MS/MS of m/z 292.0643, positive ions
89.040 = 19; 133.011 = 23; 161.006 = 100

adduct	[M+H]+
formula	C14H13NO4S
fragments	161.006 C9H5OS+; 133.011 C8H5S+
name	4-(1-benzothiophene-3-carbonyl)morpholine-3-carboxylic acid
smiles	O=C(O)C1COCCN1C(=O)c1csc2ccccc12
instrument	Bruker timsTOF Pro 2
collision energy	20/40/60 eV combined
ccs	162.0
